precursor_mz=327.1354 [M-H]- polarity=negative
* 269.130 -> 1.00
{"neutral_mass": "328.1423", "candidate_formulas": "C18H20N2O4 (+1.1 ppm), C10H24N4O6S (+3.1 ppm), C9H25N6O3PS (-6.0 ppm); 52 CHNOPSFCl formulas within 10 ppm", "formula": "C18H20N2O4", "fragments": "269.130 C16H17N2O2-", "rdbe": "10", "groups": "carboxylic acid, amide, benzene ring, pyridine", "smiles": "Cc1cc(C(=O)NC(C)c2cccnc2)cc(C)c1OCC(=O)O", "instrument": "Bruker timsTOF Pro 2", "collision_energy": "20 eV", "ccs": "181.5"}
